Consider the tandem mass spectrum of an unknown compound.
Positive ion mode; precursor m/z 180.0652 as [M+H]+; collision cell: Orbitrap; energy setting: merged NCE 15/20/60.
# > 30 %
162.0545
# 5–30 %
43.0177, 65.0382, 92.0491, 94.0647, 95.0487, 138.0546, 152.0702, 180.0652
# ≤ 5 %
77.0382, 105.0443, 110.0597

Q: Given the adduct [M+H]+, what is the neutral mass? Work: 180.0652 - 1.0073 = 179.0579 Da.
How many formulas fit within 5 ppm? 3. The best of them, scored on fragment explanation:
C7H11F2NS -0.6 ppm, 14%
C9H9NO3 -1.8 ppm, 98%
C4H10ClN5O +3.0 ppm, 7%
Second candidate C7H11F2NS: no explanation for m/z 162.0545. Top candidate C9H9NO3: C9H8NO2+.
Best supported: C9H9NO3, mass error -1.8 ppm, RDBE 6.
Reading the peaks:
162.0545 C9H8NO2+, loss of water (H2O)
152.0702 C8H10NO2+, loss of carbon monoxide (CO)
138.0546 C7H8NO2+, loss of ketene (C2H2O)
95.0487 C6H7O+, loss of C3H3NO2
94.0647 C6H8N+, loss of C3H2O3
92.0491 C6H6N+, loss of C3H4O3
43.0177 C2H3O+, loss of C7H7NO2
Output: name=3-Acetamidobenzoic acid; formula=C9H9NO3; smiles=CC(=O)Nc1cccc(C(=O)O)c1
